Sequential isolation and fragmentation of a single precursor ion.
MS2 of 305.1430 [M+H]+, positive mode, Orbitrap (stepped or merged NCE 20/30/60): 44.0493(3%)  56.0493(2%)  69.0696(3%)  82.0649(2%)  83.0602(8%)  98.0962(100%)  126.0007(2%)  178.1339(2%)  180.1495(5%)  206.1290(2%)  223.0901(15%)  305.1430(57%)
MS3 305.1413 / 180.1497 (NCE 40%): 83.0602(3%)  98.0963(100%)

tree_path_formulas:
C15H21N4OS+, minus C5H3NOS gives C10H18N3+
Suggest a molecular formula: C15H20N4OS
SMILES: c1(C)nccn1CC1CCN(C(=O)Nc2cccs2)CC1
